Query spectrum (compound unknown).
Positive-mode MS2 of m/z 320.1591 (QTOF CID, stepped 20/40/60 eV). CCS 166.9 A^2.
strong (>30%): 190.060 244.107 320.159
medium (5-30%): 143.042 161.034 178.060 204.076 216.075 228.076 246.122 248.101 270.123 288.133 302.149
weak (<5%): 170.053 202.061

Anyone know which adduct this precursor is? [M+H]+
Identify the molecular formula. C14H20F3N3O2
Which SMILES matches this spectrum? COCC1CN(c2nc(C)cc(C(F)(F)F)n2)CC(C)(C)O1
